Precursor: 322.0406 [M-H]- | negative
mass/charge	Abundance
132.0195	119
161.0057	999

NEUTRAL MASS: 323.0477
CANDIDATE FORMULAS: C15H9N5O2S (+0.6 ppm), C6H13Cl2F2N7O2 (+0.9 ppm), C14H11ClFN3O3 (+1.8 ppm); 42 CHNOPSFCl formulas within 5 ppm
FORMULA: C15H9N5O2S
SMILES: c1(NC(=O)c2cc3ccccc3c(=O)s2)cccn2nnnc12
INSTRUMENT: Orbitrap ID-X
COLLISION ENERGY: NCE 30%
